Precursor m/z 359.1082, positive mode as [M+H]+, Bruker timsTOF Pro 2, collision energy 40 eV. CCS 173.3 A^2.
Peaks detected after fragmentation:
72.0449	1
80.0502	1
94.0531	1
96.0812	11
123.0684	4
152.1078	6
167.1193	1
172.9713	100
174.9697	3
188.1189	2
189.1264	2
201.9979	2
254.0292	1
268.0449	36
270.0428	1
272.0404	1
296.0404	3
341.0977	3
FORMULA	C14H23BrN4O2
SMILES	CN(C)C(=O)CC1(O)CCCN(Cc2nn(C)cc2Br)C1
